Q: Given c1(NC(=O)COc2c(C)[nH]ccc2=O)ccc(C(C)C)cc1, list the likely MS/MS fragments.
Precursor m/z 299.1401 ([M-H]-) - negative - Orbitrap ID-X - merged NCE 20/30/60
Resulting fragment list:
96.0448(17)
123.0319(100)
124.0397(17)
136.0396(17)
138.0553(29)
158.0966(16)
164.0344(22)
299.1393(87)
